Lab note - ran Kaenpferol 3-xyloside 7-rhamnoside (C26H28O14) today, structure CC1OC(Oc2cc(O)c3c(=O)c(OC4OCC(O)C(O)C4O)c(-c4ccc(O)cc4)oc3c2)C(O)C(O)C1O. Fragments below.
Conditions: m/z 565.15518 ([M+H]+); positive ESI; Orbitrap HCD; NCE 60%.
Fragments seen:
m/z 287.05536, intensità 100
m/z 73.02804, intensità 8
m/z 57.03324, intensità 5
m/z 153.01794, intensità 2
